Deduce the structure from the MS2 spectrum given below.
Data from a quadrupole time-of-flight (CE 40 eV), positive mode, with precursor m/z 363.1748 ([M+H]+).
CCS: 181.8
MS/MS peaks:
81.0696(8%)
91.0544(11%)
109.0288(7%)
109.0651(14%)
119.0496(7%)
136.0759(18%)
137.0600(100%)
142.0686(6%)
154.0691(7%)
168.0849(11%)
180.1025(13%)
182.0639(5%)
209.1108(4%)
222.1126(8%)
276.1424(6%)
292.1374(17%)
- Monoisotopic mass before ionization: 362.1664
- Which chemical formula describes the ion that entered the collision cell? C19H27N2O3S+
- Annotated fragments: 180.1025 C10H14NO2+, 137.0600 C8H9O2+, 136.0759 C8H10NO+, 109.0651 C7H9O+, 91.0544 C7H7+
- Determine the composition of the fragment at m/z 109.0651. C7H9O+
- What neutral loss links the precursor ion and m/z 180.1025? C9H13NOS
- Candidate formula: C19H26N2O3S
- Sum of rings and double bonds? 8
- functional_groups: amide; morpholine; furan; thiazole
- Structure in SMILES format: CC(C)c1ccoc1C(=O)N1CCOC(c2nc(C(C)(C)C)cs2)C1
